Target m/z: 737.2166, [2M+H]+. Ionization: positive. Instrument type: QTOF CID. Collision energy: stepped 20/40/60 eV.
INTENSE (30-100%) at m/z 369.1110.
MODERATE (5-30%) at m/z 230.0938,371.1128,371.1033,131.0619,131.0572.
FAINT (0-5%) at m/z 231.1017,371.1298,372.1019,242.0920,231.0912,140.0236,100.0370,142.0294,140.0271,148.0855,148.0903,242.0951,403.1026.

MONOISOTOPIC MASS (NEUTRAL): 368.1040. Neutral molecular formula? C19H17ClN4O2. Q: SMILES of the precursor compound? O=C(NCc1nc2ccccc2[nH]1)C1CC(=O)N(c2ccc(Cl)cc2)C1.
